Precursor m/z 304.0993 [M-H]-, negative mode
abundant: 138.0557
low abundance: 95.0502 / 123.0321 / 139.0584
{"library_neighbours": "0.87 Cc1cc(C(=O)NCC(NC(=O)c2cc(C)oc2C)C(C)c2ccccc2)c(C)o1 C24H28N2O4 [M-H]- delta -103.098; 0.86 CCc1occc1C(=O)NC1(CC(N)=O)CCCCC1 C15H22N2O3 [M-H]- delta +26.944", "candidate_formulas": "C16H16FNO4 (+0.8 ppm), C9H22ClFN3O3P (-1.8 ppm), C19H15NO3 (+4.5 ppm), C16H19NO3S (-6.5 ppm); 44 CHNOPSFCl formulas within 10 ppm", "formula": "C16H16FNO4", "smiles": "CCc1occc1C(=O)NCC(C(=O)O)c1ccc(F)cc1", "name": "3-[(2-ethylfuran-3-yl)formamido]-2-(4-fluorophenyl)propanoic acid", "instrument": "Bruker timsTOF Pro 2", "collision_energy": "stepped 20/40/60 eV", "ccs": "249.1"}
